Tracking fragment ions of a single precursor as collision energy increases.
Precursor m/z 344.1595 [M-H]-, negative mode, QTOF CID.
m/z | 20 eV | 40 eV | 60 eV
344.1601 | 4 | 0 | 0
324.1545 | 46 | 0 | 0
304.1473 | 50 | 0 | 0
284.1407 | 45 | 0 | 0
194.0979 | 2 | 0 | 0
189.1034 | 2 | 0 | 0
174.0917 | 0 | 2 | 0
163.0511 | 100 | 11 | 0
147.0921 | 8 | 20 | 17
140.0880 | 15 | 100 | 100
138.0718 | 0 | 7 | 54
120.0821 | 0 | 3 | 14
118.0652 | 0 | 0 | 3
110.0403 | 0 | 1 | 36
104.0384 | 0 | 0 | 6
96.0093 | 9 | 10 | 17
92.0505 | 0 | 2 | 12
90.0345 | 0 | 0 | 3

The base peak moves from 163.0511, C8H7N2O2-, at the lowest energy to 140.0880, C8H11FN-, at the highest.
formula	C16H22F3N3O2
smiles	O=C(CCc1nc(C2CC2)no1)NC1CCCCC1CC(F)(F)F
